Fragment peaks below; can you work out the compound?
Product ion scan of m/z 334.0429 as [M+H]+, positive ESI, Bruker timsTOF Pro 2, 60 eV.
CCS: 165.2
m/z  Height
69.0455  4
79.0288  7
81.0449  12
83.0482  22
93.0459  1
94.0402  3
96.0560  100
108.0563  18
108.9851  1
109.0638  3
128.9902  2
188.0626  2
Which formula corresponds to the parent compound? C12H13ClFN3O3S
What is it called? 2-chloro-5-fluoro-N-[1-(2-methoxyethyl)-1H-pyrazol-3-yl]benzene-1-sulfonamide
Structure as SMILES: COCCn1ccc(NS(=O)(=O)c2cc(F)ccc2Cl)n1
